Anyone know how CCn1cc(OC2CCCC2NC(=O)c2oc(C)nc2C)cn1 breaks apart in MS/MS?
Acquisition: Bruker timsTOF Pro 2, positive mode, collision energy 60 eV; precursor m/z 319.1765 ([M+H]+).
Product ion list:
peak_mz	I(rel)	Ion
68.050	18	C4H6N+
84.082	4	C5H10N+
85.040	18	C3H5N2O+
96.045	100	C5H6NO+
113.072	18	C5H9N2O+
124.040	10	C6H6NO2+
137.071	6	C7H9N2O+
